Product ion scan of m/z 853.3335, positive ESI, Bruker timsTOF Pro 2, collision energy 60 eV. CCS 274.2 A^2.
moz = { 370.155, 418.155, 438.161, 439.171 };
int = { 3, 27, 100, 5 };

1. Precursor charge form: [2M+Na]+
2. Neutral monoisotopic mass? 415.1707
3. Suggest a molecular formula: C22H23F2N3O3
